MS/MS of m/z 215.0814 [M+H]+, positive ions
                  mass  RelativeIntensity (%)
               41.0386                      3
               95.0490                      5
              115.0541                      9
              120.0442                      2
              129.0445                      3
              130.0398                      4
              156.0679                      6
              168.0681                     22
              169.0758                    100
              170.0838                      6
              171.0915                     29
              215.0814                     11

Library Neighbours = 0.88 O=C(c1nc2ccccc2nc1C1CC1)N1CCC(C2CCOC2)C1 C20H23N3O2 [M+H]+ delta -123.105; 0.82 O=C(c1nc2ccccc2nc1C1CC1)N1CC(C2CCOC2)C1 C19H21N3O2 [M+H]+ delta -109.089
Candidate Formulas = C12H10N2O2 (-0.5 ppm), C9H14ClF3 (+2.4 ppm), C7H11ClN6 (+3.5 ppm), C7H13F3N2S (-4.8 ppm)
Formula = C12H10N2O2
Fragments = 171.0915 C11H11N2+; 170.0838 C11H10N2+; 169.0758 C11H9N2+; 168.0681 C11H8N2+; 156.0679 C10H8N2+; 129.0445 C8H5N2+; 41.0386 C3H5+
Name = 3-cyclopropylquinoxaline-2-carboxylic acid
Smiles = O=C(O)c1nc2ccccc2nc1C1CC1
Instrument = Orbitrap ID-X
Collision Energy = stepped or merged NCE 20/30/60
